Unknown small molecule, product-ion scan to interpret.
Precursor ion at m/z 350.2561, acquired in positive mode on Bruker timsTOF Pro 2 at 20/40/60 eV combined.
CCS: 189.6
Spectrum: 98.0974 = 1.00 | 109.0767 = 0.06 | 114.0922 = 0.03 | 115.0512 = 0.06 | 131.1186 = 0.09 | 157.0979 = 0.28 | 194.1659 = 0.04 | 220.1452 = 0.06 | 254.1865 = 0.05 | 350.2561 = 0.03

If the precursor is [M+H]+, then M = 350.2561 - 1.0073 = 349.2488 Da.
Within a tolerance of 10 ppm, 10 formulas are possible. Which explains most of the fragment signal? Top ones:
C15H32FN5O3 -0.3 ppm, 97%
C16H36N3O3P -1.7 ppm, 87%
C18H31N5O2 +3.0 ppm, 100%
C15H35N5O2S -6.7 ppm, 87%
Assigned: C18H31N5O2; ppm error +3.0; rings + double bonds 6.
MS2 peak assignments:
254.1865 C13H24N3O2+, loss of C5H8N2
220.1452 C12H18N3O+, loss of C6H14N2O
194.1659 C11H20N3+, loss of C7H12N2O2
157.0979 C7H13N2O2+, loss of C11H19N3
131.1186 C6H15N2O+, loss of C12H17N3O
115.0512 C4H7N2O2+, loss of C14H25N3
109.0767 C6H9N2+, loss of C12H23N3O2
98.0974 C6H12N+, loss of C12H20N4O2
Conclusion: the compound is Cc1n[nH]c(C)c1C1CCCCCN1C(=O)NCCC(=O)NC(C)C, formula C18H31N5O2.
